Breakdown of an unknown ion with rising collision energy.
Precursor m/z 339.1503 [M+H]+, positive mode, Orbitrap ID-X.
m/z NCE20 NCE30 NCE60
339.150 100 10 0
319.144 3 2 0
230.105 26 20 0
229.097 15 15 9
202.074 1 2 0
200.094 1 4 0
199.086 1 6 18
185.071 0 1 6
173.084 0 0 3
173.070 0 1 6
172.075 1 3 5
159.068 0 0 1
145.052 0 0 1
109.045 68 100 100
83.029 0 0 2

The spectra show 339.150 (C20H20FN2O2+) as the strongest signal at low energy, with 109.045 (C7H6F+) taking its place at high energy.
{"fragments": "230.105 C13H14N2O2+; 229.097 C13H13N2O2+; 199.086 C12H11N2O+; 109.045 C7H6F+", "formula": "C20H19FN2O2", "smiles": "Fc1ccc(COc2cccc3ccc(N4CCOCC4)nc23)cc1"}
